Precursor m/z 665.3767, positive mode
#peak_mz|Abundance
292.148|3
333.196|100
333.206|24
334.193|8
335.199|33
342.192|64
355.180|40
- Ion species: [2M+H]+
- Formula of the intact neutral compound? C17H24N4O3
- Proposed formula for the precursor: C34H49N8O6+
- MS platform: Bruker timsTOF Pro 2
- Which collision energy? 20 eV
- Collision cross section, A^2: 266.8
